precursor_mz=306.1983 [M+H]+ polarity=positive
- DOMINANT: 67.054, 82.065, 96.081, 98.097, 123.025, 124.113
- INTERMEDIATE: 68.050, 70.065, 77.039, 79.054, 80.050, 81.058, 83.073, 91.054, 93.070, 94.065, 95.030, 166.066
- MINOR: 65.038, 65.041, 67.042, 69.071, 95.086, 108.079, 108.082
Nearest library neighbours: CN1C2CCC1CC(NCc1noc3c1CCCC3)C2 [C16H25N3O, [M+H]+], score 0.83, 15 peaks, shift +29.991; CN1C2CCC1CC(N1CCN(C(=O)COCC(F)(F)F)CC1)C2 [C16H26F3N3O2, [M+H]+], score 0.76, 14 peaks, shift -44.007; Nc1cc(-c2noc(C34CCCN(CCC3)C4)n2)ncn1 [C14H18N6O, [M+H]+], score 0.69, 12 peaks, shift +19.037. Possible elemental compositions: C17H24FN3O (+2.2 ppm), C9H23N9O3 (-4.5 ppm), C12H24F5N3 (+6.5 ppm); 13 CHNOPSFCl formulas within 10 ppm. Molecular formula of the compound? C17H24FN3O. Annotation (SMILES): CN1C2CCC1CC(NCCNC(=O)c1ccccc1F)C2. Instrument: Bruker timsTOF Pro 2. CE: 60 eV. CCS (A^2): 175.4.
